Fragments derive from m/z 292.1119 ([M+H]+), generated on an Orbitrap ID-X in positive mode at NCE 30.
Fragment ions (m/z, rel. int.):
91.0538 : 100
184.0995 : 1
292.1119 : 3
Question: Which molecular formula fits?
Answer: C14H17N3O2S
Question: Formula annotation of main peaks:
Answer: 91.0538 C7H7+
Question: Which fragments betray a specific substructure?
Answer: 91.0538 = benzyl/tropylium
Question: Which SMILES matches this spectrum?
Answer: CN(C)S(=O)(=O)c1ccc(NCc2ccccc2)nc1
Question: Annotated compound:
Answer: 6-(benzylamino)-N,N-dimethylpyridine-3-sulfonamide
